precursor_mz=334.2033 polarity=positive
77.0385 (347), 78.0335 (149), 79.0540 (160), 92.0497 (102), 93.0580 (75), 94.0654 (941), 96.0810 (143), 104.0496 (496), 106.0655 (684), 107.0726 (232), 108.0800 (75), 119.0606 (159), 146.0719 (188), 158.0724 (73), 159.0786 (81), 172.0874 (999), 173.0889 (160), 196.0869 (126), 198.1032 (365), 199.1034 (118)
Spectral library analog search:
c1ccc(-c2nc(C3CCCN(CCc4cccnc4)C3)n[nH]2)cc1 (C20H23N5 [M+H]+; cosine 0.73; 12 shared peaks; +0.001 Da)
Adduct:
[M+H]+
Formula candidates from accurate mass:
C17H32FNS2 (0.0 ppm), C20H23N5 (+2.0 ppm), C12H24F5N5 (+2.5 ppm), C19H28ClN3 (-3.5 ppm), C19H27NO4 (+6.0 ppm); 21 CHNOPSFCl formulas within 10 ppm
Proposed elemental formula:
C20H23N5
What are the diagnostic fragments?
77.0385 = phenyl
Which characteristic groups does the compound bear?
tertiary amine, benzene ring, pyridine, piperidine
Candidate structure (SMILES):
Cc1cc(CN2CCCC(c3n[nH]c(-c4ccccc4)n3)C2)ccn1
Instrument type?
Bruker timsTOF Pro 2
Which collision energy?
60 eV
Collision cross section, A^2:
180.6
